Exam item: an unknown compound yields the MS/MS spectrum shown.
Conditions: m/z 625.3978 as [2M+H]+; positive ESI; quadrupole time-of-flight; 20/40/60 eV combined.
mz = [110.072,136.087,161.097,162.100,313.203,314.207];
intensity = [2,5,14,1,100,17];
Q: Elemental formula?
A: C18H24N4O
Q: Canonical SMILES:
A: CC(NC(=O)c1ccc(C(C)(C)C)cc1)c1nnc2n1CCC2
